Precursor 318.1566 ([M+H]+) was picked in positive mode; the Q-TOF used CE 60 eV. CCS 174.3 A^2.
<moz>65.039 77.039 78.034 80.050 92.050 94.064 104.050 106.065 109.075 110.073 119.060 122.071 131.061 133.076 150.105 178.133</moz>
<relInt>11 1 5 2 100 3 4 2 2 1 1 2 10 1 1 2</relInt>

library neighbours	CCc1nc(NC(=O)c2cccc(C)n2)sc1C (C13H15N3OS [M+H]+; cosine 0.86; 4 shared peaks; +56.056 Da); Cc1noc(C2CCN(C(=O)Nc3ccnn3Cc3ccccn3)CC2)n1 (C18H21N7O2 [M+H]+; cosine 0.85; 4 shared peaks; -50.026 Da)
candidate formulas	C15H19N5O3 (+1.7 ppm), C12H26ClF2N3S (-3.4 ppm), C12H23ClF3N3O (+3.6 ppm), C14H23NO7 (+5.9 ppm); 31 CHNOPSFCl formulas within 10 ppm
formula	C15H19N5O3
fragments	92.050 C6H6N+, 78.034 C5H4N+, 65.039 C5H5+
groups	amide; alcohol; pyridine; morpholine
smiles	CC1CN(C(=O)c2cn(Cc3ccccn3)nn2)CC(CO)O1
